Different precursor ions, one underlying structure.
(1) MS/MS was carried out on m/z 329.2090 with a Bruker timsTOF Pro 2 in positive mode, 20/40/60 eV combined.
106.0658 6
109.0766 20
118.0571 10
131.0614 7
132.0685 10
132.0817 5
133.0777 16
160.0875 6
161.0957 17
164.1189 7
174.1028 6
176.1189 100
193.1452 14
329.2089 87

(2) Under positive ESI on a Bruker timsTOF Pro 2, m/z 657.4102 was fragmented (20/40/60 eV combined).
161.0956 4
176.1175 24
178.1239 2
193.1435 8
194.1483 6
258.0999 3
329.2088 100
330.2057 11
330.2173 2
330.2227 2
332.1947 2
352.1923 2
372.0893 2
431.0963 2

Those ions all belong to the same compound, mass 328.2017 from 329.2090 as [M+H]+; 328.2015 from 657.4102 as [2M+H]+.
- Formula: C17H24N6O
- Annotate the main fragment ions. from the [2M+H]+ precursor, 329.2088 C17H25N6O+; 193.1435 C10H17N4+; 176.1175 C10H14N3+
- Structure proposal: CN(C)c1ccc(C2CCCN2C(=O)Cc2cnn(C)c2C)nn1
- Title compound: 2-(1,5-dimethyl-1H-pyrazol-4-yl)-1-{2-[6-(dimethylamino)pyridazin-3-yl]pyrrolidin-1-yl}ethan-1-one
